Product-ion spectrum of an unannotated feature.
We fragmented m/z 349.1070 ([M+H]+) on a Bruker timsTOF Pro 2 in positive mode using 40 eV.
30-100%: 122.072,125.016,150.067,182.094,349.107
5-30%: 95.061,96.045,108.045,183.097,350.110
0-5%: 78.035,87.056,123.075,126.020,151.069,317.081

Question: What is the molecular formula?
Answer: C16H17ClN4O3
Question: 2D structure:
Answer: COC(=O)C1CCc2nnc(C(=O)NCc3ccc(Cl)cc3)n2C1
